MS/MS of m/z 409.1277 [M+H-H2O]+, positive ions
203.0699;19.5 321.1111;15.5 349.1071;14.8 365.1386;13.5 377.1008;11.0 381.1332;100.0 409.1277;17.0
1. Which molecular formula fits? C23H22O8
2. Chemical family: Phenylpropanoids and polyketides > Isoflavonoids > Rotenoids
3. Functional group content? ketone; alcohol; methoxy; benzene ring
4. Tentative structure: C=C(C)C1Cc2c(ccc3c2OC2C(O)Oc4cc(OC)c(OC)cc4C2(O)C3=O)O1
5. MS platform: Orbitrap ID-X
6. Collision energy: NCE 30%
